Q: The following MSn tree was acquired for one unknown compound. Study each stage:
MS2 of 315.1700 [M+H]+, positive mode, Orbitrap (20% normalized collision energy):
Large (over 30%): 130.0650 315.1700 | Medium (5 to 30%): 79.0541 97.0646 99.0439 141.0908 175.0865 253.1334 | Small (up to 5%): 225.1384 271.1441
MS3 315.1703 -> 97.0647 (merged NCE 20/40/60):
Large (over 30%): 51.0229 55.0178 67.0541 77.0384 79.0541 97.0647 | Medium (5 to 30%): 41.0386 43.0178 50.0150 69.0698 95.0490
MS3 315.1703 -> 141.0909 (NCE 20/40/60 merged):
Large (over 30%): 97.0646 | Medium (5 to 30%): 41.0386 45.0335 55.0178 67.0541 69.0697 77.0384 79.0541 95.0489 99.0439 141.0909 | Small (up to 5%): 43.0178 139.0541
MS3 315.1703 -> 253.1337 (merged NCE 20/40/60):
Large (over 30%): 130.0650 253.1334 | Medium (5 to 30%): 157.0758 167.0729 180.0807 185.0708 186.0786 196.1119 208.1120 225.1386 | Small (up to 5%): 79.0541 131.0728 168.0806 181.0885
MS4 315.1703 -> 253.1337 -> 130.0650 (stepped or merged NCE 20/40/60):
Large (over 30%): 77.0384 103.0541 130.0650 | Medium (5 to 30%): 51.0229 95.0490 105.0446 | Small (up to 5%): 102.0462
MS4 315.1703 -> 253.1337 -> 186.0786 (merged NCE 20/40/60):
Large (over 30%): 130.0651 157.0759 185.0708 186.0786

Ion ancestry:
C18H23N2O3+ -(C12H14N2O2)-> C6H9O+
C18H23N2O3+ -(C10H10N2O)-> C8H13O2+
C18H23N2O3+ -(C2H6O2)-> C16H17N2O+ -(C7H9NO)-> C9H8N+
C18H23N2O3+ -(C2H6O2)-> C16H17N2O+ -(C5H7)-> C11H10N2O+
{"formula": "C18H22N2O3", "smiles": "O=C(Cn1ccc2ccccc21)NC1CCC2OCCOC2C1"}
